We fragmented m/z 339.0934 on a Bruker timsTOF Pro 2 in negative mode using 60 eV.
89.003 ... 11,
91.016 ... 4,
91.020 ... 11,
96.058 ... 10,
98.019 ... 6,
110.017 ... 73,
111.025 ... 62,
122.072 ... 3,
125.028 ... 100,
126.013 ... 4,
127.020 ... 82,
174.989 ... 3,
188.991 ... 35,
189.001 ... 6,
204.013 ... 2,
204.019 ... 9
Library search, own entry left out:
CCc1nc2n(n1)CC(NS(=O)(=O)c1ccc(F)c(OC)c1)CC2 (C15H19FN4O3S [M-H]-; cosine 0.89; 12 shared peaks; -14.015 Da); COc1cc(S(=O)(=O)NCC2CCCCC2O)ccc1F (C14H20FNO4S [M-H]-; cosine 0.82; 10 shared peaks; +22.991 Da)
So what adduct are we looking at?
[M-H]-
Possible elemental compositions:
C14H17FN4O3S (+0.4 ppm), C15H21N2O3PS (-1.1 ppm), C13H24O6S2 (-2.2 ppm), C16H20O6S (+7.7 ppm), C7H17F4N6O3P (-8.6 ppm); 86 CHNOPSFCl formulas within 10 ppm
What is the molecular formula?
C14H17FN4O3S
Precursor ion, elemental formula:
C14H16FN4O3S-
Label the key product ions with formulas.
122.072 C6H8N3-; 111.025 C6H4FO-; 89.003 C6HO-
Can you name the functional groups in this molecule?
methoxy; sulfonamide; benzene ring; aryl fluoride
Can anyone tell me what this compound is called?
4-fluoro-3-methoxy-N-{2-methyl-5H,6H,7H,8H-[1,2,4]triazolo[1,5-a]pyridin-6-yl}benzene-1-sulfonamide
Tentative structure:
COc1cc(S(=O)(=O)NC2CCc3nc(C)nn3C2)ccc1F
